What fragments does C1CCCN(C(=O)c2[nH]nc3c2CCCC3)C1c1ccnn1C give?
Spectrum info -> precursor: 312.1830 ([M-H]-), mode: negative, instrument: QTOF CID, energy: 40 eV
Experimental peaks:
119.061; 7 / 121.076; 40 / 148.064; 6 / 149.072; 5 / 190.099; 6 / 212.119; 11 / 230.130; 100 / 312.184; 62
Ion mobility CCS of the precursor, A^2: 178.2
